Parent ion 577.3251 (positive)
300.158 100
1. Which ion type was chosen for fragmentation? [2M+Na]+
2. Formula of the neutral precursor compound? C16H23NO3
3. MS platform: Bruker timsTOF Pro 2
4. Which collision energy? 60 eV
5. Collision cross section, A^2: 238.8
